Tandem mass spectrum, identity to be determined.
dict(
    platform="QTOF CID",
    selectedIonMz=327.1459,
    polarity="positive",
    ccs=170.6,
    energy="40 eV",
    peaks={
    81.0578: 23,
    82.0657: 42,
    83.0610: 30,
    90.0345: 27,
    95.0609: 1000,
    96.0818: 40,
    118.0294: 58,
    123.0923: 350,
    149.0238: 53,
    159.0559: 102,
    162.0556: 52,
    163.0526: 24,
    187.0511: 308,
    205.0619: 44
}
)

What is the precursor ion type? [M+H]+. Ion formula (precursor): C17H19N4O3+. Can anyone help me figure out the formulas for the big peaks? 205.0619 C10H9N2O3+; 187.0511 C10H7N2O2+; 159.0559 C9H7N2O+; 123.0923 C7H11N2+; 95.0609 C5H7N2+. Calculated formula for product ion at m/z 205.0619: C10H9N2O3+. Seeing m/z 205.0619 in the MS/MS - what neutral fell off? C7H10N2. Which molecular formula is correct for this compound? C17H18N4O3. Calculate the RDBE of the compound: 11. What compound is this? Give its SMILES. Cc1nnc(-c2cccc(C(=O)OCCCc3cnn(C)c3)c2)o1.
